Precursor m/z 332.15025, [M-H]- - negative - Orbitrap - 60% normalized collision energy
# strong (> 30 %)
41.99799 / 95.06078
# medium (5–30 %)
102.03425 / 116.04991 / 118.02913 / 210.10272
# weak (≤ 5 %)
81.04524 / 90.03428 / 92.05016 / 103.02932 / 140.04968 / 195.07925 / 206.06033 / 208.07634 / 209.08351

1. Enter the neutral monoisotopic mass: 333.1590
2. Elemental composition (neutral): C19H19N5O
3. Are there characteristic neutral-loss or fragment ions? 41.99799 = cyanate
4. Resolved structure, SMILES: Cc1cc(C)n(Cc2cccc(C(=O)NN=Cc3cccnc3)c2)n1
